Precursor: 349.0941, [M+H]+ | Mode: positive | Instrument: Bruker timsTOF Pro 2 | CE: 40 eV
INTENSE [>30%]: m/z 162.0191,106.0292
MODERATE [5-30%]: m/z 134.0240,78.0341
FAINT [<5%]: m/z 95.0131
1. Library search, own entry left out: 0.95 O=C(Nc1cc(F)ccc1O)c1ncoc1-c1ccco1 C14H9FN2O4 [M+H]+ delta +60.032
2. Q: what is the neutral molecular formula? C18H12N4O4
3. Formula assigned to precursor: C18H13N4O4+
4. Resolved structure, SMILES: O=C(Nc1ccc(Oc2ncccn2)cc1)c1ncoc1-c1ccco1
